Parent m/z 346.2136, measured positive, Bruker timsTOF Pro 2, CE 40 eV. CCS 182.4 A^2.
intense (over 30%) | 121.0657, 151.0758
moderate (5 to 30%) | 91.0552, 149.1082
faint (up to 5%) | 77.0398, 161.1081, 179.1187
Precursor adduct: [M+H]+
Formula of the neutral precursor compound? C19H27N3O3
Compound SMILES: COc1ccc(CNC(c2nccn2C)C2CCOCC2)c(OC)c1
